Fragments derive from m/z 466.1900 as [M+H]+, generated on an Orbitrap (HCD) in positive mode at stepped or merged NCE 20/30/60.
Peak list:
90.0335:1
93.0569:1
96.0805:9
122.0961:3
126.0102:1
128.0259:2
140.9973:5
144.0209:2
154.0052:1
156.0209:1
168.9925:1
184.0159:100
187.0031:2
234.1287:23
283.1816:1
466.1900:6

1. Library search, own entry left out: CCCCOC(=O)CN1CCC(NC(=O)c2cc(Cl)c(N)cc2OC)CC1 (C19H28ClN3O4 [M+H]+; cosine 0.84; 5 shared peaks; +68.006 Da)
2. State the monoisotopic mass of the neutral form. 465.1831
3. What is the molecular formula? C23H29ClFN3O4
4. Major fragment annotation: 234.1287 C14H17FNO+, 184.0159 C8H7ClNO2+, 96.0805 C6H10N+
5. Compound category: Benzoic acids and derivatives
6. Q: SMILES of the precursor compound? COc1cc(N)c(Cl)cc1C(=O)NC1CCN(CCCOc2ccc(F)cc2)CC1OC
7. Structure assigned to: cisapride
